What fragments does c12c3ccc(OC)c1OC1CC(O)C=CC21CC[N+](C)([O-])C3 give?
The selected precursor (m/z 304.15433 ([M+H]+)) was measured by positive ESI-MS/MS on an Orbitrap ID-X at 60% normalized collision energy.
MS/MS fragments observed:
strong (>30%): 198.06744 213.09103
medium (5-30%): 60.04426 170.07246 181.06483 182.07259 183.04390 185.09593 286.14414
weak (<5%): 55.01772 174.06766 216.10205
